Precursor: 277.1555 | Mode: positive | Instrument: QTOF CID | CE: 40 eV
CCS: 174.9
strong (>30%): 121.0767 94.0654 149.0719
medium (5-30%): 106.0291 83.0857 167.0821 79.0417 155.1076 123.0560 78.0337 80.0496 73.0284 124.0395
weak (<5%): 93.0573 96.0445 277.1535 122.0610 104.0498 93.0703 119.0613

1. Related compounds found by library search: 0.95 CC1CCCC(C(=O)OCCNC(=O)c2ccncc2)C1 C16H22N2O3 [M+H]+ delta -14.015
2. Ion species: [M+H]+
3. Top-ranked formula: C15H20N2O3
4. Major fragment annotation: 149.0719 C8H9N2O+, 121.0767 C7H9N2+, 94.0654 C6H8N+
5. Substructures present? ester; amide; pyridine
6. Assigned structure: n1ccc(C(=O)NCCOC(=O)C2CCCCC2)cc1
